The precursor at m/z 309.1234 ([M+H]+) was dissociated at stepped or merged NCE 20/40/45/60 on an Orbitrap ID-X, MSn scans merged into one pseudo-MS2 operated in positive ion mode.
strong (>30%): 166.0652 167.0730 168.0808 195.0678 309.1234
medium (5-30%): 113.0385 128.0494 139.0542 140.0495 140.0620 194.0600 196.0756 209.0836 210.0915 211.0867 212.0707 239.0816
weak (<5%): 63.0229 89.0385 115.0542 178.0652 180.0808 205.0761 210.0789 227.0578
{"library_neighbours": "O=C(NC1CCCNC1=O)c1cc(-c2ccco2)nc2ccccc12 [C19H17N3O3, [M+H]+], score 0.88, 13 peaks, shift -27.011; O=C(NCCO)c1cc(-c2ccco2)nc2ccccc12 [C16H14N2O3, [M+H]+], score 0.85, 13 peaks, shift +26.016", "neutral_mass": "308.1161", "formula": "C18H16N2O3", "precursor_ion": "C18H17N2O3+", "smiles": "O=C(NC1CCOC1)c1cc(-c2ccco2)nc2ccccc12"}
